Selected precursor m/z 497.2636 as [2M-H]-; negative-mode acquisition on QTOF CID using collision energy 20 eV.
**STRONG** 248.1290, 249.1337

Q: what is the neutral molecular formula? C14H19NO3. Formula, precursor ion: C28H37N2O6-. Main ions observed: 248.1290 C14H18NO3-.
